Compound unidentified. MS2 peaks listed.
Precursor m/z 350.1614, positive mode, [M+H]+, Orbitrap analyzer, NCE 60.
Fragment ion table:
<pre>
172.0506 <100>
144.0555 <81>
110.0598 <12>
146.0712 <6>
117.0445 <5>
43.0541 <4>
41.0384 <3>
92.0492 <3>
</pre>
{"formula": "C19H19N5O2", "smiles": "N(C(=O)c1cccc(-c2ncn[nH]2)c1)c1cccc(NC(=O)C(C)C)c1"}
